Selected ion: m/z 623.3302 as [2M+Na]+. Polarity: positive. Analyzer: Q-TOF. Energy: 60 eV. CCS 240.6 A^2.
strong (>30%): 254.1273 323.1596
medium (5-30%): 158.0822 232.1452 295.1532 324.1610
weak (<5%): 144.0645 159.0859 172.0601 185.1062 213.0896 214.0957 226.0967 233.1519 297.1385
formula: C15H20N6O
smiles: O=C(c1cn2c(n1)CCCC2)N1CCCC1Cn1ccnn1
